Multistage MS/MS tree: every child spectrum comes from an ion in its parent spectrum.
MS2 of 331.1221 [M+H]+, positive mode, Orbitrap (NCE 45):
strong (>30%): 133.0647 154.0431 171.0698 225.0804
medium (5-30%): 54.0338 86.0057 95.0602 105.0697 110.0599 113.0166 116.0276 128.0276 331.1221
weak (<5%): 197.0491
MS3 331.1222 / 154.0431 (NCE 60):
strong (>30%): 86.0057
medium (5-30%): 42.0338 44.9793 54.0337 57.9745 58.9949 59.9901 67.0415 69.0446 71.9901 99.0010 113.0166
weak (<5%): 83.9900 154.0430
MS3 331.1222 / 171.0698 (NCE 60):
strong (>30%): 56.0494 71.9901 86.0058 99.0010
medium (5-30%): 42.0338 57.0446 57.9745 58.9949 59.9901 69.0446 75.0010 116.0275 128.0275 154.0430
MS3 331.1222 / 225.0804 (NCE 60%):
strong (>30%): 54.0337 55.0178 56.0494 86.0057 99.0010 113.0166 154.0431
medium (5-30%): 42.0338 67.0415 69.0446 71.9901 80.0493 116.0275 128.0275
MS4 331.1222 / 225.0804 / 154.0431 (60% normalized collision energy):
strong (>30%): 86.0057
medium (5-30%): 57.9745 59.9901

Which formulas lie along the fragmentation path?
C16H19N4O2S+, minus C10H11NO2 gives C6H8N3S+
C16H19N4O2S+, minus C10H8O2 gives C6H11N4S+
C16H19N4O2S+, minus C7H6O gives C9H13N4OS+, minus C3H5NO gives C6H8N3S+
{"formula": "C16H18N4O2S", "smiles": "Cc1nnc(N2CC(NC(=O)C3CCc4ccccc4O3)C2)s1"}
